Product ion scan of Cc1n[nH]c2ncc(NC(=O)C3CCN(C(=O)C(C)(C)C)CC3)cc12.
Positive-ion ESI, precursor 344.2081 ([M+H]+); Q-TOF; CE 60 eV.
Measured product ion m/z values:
strong (>30%): 112.0768 [C6H10NO+] 94.0665 [C6H8N+] 148.0748 203.0925 149.0842 [C7H9N4+] 84.0805 [C5H10N+] 93.0450 121.0774 104.0498 77.0383 [C6H5+]
Ion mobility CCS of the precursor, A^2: 188.9
